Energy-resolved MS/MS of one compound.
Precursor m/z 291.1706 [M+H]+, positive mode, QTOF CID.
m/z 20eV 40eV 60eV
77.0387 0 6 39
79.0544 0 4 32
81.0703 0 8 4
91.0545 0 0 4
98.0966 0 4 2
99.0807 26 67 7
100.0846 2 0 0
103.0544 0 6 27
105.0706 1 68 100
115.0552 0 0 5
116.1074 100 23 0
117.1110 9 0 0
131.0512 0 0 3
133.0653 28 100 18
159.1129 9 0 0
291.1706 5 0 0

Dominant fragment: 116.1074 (C6H14NO+) at low energy, 105.0706 (C8H9+) at high energy.
{"fragments": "133.0653 C9H9O+, 116.1074 C6H14NO+, 105.0706 C8H9+, 103.0544 C8H7+, 99.0807 C6H11O+, 79.0544 C6H7+, 77.0387 C6H5+", "formula": "C16H22N2O3", "name": "1-(3,4-dihydro-2H-1-benzopyran-4-yl)-3-[1-(oxolan-2-yl)ethyl]urea", "smiles": "CC(NC(=O)NC1CCOc2ccccc21)C1CCCO1"}
